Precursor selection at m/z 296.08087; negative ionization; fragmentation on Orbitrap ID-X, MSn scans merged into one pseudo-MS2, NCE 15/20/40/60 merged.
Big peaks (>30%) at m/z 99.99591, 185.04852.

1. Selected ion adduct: [M-H]-
2. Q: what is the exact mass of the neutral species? 297.0880
3. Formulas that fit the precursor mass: C13H16ClN3O3 (+0.4 ppm), C12H16N3O4P (+1.0 ppm), C8H13F2N5O5 (-1.1 ppm), C11H18ClF2N3S (+1.2 ppm), C11H20FNO3S2 (+4.3 ppm); 18 CHNOPSFCl formulas within 5 ppm
4. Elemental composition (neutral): C13H16ClN3O3
5. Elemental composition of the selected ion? C13H15ClN3O3-
6. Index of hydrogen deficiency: 7
7. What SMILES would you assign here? CCCN(C(=O)c1cc(Cl)c[nH]1)C1CC(=O)N(C)C1=O
